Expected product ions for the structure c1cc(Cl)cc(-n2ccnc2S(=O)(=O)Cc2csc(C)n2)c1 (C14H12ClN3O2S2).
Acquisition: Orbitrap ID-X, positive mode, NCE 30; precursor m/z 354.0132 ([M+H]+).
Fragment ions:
Ion m/z | 290.051 | 257.071 | 249.025 | 216.045 | 191.037 | 130.032 | 112.021 | 70.995
I | 328 | 30 | 48 | 55 | 45 | 139 | 999 | 69
annotation | - | - | - | - | - | - | C5H6NS+ | -
